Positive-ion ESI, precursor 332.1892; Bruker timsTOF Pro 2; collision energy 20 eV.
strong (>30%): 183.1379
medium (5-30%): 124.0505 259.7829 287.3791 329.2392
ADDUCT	[M+H]+
FORMULA	C16H29NO4S
SMILES	CC1CCCCC1OCCNC(=O)C1(S(C)(=O)=O)CCCC1
